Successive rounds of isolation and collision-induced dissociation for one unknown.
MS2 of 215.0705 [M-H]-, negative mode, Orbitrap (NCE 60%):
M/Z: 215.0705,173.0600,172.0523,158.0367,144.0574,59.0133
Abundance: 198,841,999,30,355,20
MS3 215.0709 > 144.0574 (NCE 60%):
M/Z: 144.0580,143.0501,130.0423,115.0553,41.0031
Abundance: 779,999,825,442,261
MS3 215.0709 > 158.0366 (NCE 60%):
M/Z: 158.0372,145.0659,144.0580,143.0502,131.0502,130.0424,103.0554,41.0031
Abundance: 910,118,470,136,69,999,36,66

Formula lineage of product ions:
C13H11O3- -(C3H3O2)-> C10H8O-
C13H11O3- -(C3H5O)-> C10H6O2-
Neutral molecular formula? C13H12O3
What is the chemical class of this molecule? Benzenoids / Naphthalenes
Any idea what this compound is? Nepodin
Tentative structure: CC(=O)c1c(C)cc2cccc(O)c2c1O
Which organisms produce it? Rumex japonicus, Stypandra glauca, Rumex nepalensis, among others
